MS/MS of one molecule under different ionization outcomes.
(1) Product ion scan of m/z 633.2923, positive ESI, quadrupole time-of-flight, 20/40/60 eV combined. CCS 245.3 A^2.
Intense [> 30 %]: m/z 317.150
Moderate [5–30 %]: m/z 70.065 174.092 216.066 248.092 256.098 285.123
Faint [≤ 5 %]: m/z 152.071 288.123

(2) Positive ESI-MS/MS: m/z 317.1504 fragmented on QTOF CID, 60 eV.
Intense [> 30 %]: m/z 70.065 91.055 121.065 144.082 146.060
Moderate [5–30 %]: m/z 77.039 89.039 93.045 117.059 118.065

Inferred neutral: 316.1425 from 633.2923 as [2M+H]+, 316.1431 from 317.1504 as [M+H]+
FORMULA	C17H20N2O4
FRAGMENTS	from the [2M+H]+ precursor, 317.150 C17H21N2O4+, 285.123 C16H17N2O3+, 256.098 C15H14NO3+, 248.092 C13H14NO4+, 70.065 C4H8N+
SMILES	O(C)C(=O)c1ccc(C)c(NC(=O)C2CC(=O)N(C3CC3)C2)c1
NAME	methyl 3-(1-cyclopropyl-5-oxopyrrolidine-3-amido)-4-methylbenzoate
